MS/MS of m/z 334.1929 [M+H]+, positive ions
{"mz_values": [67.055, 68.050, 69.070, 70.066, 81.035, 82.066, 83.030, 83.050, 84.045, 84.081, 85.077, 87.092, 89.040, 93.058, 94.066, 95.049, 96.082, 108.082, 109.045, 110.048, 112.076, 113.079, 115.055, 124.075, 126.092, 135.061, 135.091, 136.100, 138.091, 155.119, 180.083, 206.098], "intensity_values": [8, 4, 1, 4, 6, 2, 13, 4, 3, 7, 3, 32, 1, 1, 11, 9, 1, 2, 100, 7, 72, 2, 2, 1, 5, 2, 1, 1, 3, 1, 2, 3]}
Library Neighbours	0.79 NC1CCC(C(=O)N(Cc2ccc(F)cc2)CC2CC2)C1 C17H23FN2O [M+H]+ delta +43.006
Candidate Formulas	C11H24FN9S (-1.0 ppm), C18H24FN3O2 (+1.1 ppm), C16H29FNO3P (-3.9 ppm), C21H23N3O (+4.5 ppm), C18H27N3OS (-5.6 ppm); 26 CHNOPSFCl formulas within 10 ppm
Formula	C18H24FN3O2
Rdbe	8
Smiles	C1CN(C(=O)Cc2cccc(F)c2)CCN1C1CCNC(=O)CC1
Instrument	Bruker timsTOF Pro 2
Collision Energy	60 eV
Ccs	178.9
